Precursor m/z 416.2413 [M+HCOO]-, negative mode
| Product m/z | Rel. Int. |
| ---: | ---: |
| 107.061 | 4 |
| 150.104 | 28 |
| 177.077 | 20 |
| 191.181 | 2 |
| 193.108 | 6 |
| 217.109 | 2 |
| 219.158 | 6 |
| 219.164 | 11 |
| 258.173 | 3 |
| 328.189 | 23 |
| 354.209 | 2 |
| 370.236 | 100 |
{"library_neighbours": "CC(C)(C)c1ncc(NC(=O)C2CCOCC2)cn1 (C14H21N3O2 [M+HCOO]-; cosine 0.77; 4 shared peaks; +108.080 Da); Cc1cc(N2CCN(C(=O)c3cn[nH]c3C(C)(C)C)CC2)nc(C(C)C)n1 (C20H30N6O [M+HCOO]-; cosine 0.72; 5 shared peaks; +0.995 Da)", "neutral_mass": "371.2434", "formula": "C19H29N7O", "smiles": "Cc1cc(N2CCN(C(=O)c3cnn(C(C)C)c3N)CC2)nc(C(C)C)n1", "instrument": "Bruker timsTOF Pro 2", "collision_energy": "40 eV", "ccs": "212.4"}
